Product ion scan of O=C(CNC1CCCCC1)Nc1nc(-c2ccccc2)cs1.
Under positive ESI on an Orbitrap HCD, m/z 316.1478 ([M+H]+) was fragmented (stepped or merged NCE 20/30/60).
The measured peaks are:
+++ 30-100%: m/z 112.1117 [C7H14N+]	177.0480 [C9H9N2S+]	316.1475 [C17H22N3OS+]
++ 5-30%: m/z 55.0540 [C4H7+]	83.0852 [C6H11+]	135.0261	217.0430 [C11H9N2OS+]	234.0695 [C11H12N3OS+]
+ 0-5%: m/z 150.0369	189.0480 [C10H9N2S+]
